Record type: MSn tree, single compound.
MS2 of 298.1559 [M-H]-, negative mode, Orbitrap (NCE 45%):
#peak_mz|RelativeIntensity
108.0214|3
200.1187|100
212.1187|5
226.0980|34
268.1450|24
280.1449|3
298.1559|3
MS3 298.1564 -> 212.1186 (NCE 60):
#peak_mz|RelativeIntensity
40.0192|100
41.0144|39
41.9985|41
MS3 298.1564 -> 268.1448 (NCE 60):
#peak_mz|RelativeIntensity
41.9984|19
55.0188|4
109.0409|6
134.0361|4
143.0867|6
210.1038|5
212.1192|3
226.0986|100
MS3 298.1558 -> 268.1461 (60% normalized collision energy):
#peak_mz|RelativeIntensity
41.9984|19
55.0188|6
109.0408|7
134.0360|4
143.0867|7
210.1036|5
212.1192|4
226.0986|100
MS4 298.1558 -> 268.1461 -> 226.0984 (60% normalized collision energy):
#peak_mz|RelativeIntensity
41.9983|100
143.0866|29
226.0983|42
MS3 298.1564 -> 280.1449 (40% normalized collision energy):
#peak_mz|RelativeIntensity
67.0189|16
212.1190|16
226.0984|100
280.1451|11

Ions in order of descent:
C17H20N3O2- -(C4H6O2)-> C13H14N3-
C17H20N3O2- -(CH2O)-> C16H18N3O- -(C3H6)-> C13H12N3O-
C17H20N3O2- -(H2O)-> C17H18N3O-
Which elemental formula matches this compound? C17H21N3O2. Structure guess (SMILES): Cc1cc(C)c(-c2cc(NC(=O)C3CCOC3)n[nH]2)cc1C.
